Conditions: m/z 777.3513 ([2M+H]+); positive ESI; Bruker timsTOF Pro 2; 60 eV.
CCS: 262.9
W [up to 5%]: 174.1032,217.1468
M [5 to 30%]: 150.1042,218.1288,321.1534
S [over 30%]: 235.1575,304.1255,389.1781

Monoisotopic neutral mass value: 388.1711. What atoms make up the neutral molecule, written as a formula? C20H22F2N4O2. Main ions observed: 389.1781 C20H23F2N4O2+, 304.1255 C16H16F2N3O+, 218.1288 C12H16N3O+. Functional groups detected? amide; benzene ring; pyrrolidine; imidazole; aryl fluoride. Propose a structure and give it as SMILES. c1cc(F)c(CC(=O)N2CC(NC(=O)C3CC3)C(c3nccn3C)C2)cc1F.
